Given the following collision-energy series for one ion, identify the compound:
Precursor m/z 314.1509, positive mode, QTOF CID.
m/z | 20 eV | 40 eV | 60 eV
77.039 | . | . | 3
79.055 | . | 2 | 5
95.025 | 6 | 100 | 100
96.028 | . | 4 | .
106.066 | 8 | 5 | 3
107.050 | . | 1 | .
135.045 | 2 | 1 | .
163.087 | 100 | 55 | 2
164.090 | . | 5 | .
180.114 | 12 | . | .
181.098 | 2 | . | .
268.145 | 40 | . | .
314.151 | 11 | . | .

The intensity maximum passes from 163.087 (C9H11N2O+) at low energy to 95.025 (C4H3N2O+) at high energy.
ADDUCT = [M+H]+
FRAGMENTS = 268.145 C16H18N3O+; 180.114 C9H14N3O+; 163.087 C9H11N2O+; 95.025 C4H3N2O+
FORMULA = C17H19N3O3
SMILES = C1CCC(n2ccc(C(=O)NC(C(=O)O)c3ccccc3)n2)C1
